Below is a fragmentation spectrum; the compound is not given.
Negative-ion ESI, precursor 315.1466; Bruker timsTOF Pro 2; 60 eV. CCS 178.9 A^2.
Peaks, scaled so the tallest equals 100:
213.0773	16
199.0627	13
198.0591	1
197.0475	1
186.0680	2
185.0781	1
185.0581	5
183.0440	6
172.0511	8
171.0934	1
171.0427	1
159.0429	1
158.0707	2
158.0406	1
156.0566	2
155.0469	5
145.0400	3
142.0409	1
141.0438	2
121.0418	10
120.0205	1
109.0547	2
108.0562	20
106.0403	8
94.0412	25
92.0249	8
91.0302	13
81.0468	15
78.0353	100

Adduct [M-H]- -> M = 315.1466 + 1.0073 = 316.1539 Da
Formula: C16H20N4O3, +1.1 ppm, RDBE 9 (one of 37 candidates at 10 ppm).
Identify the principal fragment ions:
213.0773 C11H9N4O-, loss of C5H10O2
199.0627 C10H7N4O-, loss of C6H12O2
121.0418 C6H5N2O-, loss of C10H14N2O2
108.0562 C5H6N3-, loss of C11H13NO3
106.0403 C5H4N3-, loss of C11H15NO3
91.0302 C5H3N2-, loss of C11H16N2O3
81.0468 C4H5N2-, loss of C12H14N2O3
78.0353 C5H4N-, loss of C11H15N3O3
Here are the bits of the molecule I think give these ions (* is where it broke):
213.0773 *c1cccc(C(=O)NC(*)c2cnn(C)c2)n1
121.0418 *NC(=O)c1cccc(*)n1
108.0562 *NC(*)c1cnn(C)c1
106.0403 *NC(*)c1cnn(C)c1
This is 6-{[2,2-dimethyl-1-(1-methyl-1H-pyrazol-4-yl)propyl]carbamoyl}pyridine-2-carboxylic acid (C16H20N4O3): Cn1cc(C(NC(=O)c2cccc(C(=O)O)n2)C(C)(C)C)cn1
